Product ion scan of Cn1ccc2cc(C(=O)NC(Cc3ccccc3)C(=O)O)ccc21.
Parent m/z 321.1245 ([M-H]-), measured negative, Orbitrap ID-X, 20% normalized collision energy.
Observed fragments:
91.054 ... 22 C7H7-
147.044 ... 24 C9H7O2-
173.071 ... 29 C10H9N2O-
277.133 ... 24 C18H17N2O-
321.123 ... 100 C19H17N2O3-
